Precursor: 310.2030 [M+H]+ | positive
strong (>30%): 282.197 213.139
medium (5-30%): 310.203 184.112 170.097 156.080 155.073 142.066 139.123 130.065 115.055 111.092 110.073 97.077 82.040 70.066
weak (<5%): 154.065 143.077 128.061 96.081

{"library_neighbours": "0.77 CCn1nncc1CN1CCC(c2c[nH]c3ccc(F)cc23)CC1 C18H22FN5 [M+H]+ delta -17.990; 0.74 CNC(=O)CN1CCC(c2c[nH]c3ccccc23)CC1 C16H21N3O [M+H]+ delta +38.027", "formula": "C18H23N5", "diagnostic_ions": "130.065 = indolylmethyl (quinolinium)", "smiles": "c1[nH]c2ccccc2c1C1CCN(Cc2cnnn2CC)CC1", "instrument": "Bruker timsTOF Pro 2", "collision_energy": "stepped 20/40/60 eV", "ccs": "181.6"}
